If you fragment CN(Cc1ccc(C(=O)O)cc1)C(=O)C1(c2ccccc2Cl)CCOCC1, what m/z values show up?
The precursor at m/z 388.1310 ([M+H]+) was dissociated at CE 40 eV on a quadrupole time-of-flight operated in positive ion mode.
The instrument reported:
103.0547|0.04[C8H7+] 107.0499|0.08[C7H7O+] 115.0552|0.05[C9H7+] 125.0163|1.00[C7H6Cl+] 129.0704|0.06[C10H9+]
130.0782|0.09[C10H10+] 135.0449|0.40[C8H7O2+] 138.9952|0.05 139.0318|0.35[C8H8Cl+] 141.0710|0.09[C11H9+]
142.0784|0.27[C11H10+] 151.0316|0.49[C9H8Cl+] 165.0474|0.30[C10H10Cl+] 177.0474|0.34[C11H10Cl+] 195.0578|0.29[C11H12ClO+]
370.1211|0.04[C21H21ClNO3+]
